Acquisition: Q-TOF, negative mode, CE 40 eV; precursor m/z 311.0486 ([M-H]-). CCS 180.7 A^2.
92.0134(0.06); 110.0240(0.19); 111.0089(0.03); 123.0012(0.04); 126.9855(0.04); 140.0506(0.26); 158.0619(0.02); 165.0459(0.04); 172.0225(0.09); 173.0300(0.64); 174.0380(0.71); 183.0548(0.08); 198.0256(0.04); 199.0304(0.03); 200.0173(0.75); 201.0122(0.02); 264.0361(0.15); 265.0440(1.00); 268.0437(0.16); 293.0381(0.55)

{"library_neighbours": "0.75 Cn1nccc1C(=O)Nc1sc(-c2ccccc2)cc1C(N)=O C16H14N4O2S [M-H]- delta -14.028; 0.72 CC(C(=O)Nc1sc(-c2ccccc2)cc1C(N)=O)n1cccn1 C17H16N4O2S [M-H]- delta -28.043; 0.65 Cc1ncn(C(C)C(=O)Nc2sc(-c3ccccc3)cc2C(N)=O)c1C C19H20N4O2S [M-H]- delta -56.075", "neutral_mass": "312.0569", "candidate_formulas": "C11H13ClN6OS (-0.4 ppm), C11H19Cl2N2O2P (-0.8 ppm), C8H16N4O5S2 (-1.1 ppm), C16H12N2O3S (-3.2 ppm); 80 CHNOPSFCl formulas within 10 ppm", "formula": "C16H12N2O3S", "neutral_losses": "H2O (water) to 293.0381; CHNO (isocyanic acid) to 268.0437", "groups": "amide, benzene ring, furan, thiophene", "smiles": "NC(=O)c1cc(-c2ccccc2)sc1NC(=O)c1ccoc1"}
